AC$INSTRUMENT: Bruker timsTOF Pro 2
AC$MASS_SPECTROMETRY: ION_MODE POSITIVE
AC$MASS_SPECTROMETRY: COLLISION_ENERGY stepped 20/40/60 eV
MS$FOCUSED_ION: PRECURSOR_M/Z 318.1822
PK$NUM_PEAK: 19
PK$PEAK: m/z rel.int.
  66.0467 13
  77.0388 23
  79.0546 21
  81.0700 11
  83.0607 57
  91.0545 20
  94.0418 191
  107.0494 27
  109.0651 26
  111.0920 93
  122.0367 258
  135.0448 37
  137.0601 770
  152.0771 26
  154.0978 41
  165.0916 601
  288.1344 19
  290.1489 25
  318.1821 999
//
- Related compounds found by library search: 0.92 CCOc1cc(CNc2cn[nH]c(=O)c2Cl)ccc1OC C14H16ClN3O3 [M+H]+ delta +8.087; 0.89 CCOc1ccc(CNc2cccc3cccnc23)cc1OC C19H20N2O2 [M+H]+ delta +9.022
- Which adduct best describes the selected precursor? [M+H]+
- From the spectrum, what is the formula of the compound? C17H23N3O3
- Structure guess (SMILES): CCOc1cc(CNC(=O)c2cc(CC)nn2C)ccc1OC
